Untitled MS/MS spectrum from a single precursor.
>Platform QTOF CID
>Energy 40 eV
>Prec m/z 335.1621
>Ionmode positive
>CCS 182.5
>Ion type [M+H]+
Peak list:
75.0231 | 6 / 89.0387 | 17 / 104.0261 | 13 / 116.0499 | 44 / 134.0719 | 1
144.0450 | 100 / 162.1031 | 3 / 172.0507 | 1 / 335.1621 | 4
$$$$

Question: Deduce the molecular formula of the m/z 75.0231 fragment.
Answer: C6H3+
Question: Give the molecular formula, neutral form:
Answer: C18H18N6O
Question: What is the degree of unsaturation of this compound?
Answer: 13
Question: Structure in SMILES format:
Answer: N1(C(=O)c2ccc(-n3ccnn3)cc2)CCCCC1c1ncccn1
Question: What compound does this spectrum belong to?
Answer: 2-{1-[4-(1H-1,2,3-triazol-1-yl)benzoyl]piperidin-2-yl}pyrimidine
